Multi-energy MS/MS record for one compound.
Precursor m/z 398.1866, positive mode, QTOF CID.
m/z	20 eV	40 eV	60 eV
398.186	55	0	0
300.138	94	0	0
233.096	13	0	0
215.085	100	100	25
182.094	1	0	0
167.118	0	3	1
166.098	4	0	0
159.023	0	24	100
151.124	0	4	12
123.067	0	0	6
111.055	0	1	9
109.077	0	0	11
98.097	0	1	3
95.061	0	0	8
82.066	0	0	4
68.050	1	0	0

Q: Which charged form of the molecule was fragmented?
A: [M+H]+
Q: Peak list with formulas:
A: 300.138 C13H22N3O3S+; 151.124 C9H15N2+; 109.077 C6H9N2+
Q: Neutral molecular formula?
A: C17H27N5O4S
Q: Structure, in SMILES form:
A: CCc1noc(C2CC(O)CN2S(=O)(=O)c2c(C)nn(CC(C)C)c2C)n1
